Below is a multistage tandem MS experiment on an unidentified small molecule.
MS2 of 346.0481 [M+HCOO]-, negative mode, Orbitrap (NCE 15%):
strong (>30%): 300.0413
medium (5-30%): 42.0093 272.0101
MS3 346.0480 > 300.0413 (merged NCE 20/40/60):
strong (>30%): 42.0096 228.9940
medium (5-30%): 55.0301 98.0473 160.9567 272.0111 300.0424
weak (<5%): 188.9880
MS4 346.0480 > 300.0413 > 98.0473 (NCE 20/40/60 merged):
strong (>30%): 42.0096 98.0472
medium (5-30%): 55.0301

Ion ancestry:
C12H14Cl2N5O3- -(CH2O2)-> C11H12Cl2N5O- -(C9H8Cl2O)-> C2H4N5-
- Identify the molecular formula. C11H13Cl2N5O
- Proposed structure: CCOc1c(Cl)cc(Cl)cc1CNc1nnnn1C
